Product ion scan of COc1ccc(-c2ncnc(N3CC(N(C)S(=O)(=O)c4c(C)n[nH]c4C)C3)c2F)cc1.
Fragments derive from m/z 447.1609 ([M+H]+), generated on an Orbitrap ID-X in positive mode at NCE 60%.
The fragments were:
57.0572/46 <C3H7N+>
159.0223/408 <C5H7N2O2S+>
189.0694/45
217.0647/92
232.0882/1000 <C12H11FN3O+>
244.0883/116 <C13H11FN3O+>
246.1041/54 <C13H13FN3O+>
258.1034/37 <C14H13FN3O+>
